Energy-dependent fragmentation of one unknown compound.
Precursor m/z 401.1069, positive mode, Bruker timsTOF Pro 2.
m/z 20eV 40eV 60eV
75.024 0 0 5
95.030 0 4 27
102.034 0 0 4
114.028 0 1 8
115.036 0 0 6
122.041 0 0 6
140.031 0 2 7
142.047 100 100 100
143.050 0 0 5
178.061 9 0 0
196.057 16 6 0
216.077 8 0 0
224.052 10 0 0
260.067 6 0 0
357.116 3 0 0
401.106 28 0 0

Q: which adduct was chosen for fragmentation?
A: [M+H]+
Q: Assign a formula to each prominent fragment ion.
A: 196.057 C10H8F2NO+, 142.047 C7H6F2N+
Q: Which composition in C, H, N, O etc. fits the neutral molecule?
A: C19H14F2N4O4
Q: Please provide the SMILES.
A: O=C(Nc1ccc(-c2noc(=O)[nH]2)cc1)C1CC(=O)N(c2ccc(F)cc2F)C1
